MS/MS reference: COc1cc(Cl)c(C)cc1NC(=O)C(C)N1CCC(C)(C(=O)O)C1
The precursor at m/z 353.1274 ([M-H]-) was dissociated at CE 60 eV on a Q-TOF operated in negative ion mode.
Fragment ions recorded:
<peaks>
90.035 = 3% = C6H4N-,
146.024 = 13% = C8H4NO2-,
155.014 = 13%,
156.022 = 7% = C7H7ClNO-,
182.001 = 100% = C8H5ClNO2-
</peaks>
